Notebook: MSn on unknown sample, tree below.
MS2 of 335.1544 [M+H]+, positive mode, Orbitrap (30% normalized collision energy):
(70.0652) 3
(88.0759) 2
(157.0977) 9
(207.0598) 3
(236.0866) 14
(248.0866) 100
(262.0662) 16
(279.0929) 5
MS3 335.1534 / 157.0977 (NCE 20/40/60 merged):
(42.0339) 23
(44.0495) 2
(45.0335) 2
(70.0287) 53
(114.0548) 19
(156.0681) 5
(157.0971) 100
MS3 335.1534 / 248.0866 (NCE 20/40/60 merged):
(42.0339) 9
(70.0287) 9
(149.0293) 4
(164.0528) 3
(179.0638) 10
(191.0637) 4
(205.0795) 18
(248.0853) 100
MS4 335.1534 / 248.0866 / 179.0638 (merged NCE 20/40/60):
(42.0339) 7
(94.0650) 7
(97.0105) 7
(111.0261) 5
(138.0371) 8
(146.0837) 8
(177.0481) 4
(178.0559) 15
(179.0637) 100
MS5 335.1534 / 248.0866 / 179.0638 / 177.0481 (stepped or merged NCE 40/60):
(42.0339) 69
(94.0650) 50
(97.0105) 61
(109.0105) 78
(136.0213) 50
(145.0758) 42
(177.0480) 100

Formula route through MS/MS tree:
C16H23N4O2S+, minus C9H10N2S gives C7H13N2O2+
1. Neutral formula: C16H22N4O2S
2. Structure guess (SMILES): Cc1nn(CCNC(=O)N2CCOCC2)c(C)c1-c1ccsc1
